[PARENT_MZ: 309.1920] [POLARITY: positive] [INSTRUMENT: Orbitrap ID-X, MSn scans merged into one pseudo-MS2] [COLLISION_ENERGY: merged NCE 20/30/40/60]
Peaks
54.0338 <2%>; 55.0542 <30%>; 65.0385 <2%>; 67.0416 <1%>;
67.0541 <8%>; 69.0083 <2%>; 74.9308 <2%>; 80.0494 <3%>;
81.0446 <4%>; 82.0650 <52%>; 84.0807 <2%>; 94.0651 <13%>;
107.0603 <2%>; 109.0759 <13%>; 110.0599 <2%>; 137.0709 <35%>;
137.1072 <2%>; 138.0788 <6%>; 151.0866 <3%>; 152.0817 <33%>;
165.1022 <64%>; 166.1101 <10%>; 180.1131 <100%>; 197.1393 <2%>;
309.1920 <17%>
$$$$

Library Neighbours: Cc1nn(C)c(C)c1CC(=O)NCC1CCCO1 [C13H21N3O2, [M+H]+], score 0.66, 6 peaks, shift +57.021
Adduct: [M+H]+
Neutral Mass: 308.1848
Formula: C15H24N4O3
Fragments: 180.1131 C9H14N3O+, 165.1022 C9H13N2O+, 152.0817 C7H10N3O+, 137.0709 C7H9N2O+, 109.0759 C6H9N2+, 94.0651 C6H8N+, 82.0650 C5H8N+, 55.0542 C4H7+
Smiles: CCNC(=O)N1CCCCC1c1nnc(C2CCOCC2)o1
